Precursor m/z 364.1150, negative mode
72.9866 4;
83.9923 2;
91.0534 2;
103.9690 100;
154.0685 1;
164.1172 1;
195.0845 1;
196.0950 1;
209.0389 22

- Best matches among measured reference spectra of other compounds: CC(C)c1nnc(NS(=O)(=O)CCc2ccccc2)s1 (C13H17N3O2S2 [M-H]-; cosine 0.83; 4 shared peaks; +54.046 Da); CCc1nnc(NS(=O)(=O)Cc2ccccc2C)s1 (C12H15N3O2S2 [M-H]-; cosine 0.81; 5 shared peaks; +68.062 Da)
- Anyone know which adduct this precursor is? [M-H]-
- exact_mass_neutral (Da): 365.1232
- Formulas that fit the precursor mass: C14H19ClF3N5O (-2.0 ppm), C17H23N3O2S2 (-2.4 ppm), C17H15N7O3 (-3.7 ppm), C15H22F2NO5P (+5.2 ppm), C12H20F5N3O2S (+7.2 ppm); 99 CHNOPSFCl formulas within 10 ppm
- Chemical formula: C17H23N3O2S2
- Proposed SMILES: Cc1ccccc1CS(=O)(=O)Nc1nnc(CC2CCCCC2)s1
- Instrument: Bruker timsTOF Pro 2
- Energy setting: 60 eV
- CCS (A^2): 185.8
